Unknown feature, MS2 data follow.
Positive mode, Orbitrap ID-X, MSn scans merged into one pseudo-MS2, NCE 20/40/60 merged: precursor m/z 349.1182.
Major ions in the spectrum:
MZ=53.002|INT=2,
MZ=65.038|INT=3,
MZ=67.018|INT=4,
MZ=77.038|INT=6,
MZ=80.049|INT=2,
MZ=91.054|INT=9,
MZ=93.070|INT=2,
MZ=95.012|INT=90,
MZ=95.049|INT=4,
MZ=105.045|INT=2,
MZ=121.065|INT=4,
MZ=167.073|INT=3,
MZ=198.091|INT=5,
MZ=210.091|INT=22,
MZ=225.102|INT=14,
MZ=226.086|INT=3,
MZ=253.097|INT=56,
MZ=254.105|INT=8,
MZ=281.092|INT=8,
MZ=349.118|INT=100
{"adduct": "[M+H]+", "formula": "C20H16N2O4", "smiles": "Cc1cc(C)c2oc(-c3cc(NC(=O)c4ccco4)ccc3O)nc2c1"}
